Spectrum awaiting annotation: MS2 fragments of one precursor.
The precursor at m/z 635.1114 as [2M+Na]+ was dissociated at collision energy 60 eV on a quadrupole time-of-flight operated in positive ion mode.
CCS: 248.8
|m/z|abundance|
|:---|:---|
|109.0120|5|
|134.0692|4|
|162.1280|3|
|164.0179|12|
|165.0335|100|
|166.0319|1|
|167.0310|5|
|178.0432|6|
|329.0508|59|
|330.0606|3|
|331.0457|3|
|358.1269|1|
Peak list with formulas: 134.0692 C5H9N3Na+
Note: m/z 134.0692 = C5H9N3Na+
Formula: C13H14N4OS2
How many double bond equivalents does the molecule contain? 9
What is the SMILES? CCc1nnc(SCc2ncc(-c3cccs3)o2)n1C
